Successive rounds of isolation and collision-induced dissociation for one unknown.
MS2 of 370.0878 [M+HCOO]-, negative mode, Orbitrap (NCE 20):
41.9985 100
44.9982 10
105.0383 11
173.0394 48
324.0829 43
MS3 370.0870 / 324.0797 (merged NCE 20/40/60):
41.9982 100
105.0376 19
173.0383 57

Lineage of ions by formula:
C15H17FN3O5S-, minus CHFN gives C14H16N2O5S-
Q: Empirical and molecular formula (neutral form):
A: C14H16FN3O3S
Q: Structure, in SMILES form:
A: CCOCCSc1nnc(CNC(=O)c2ccc(F)cc2)o1
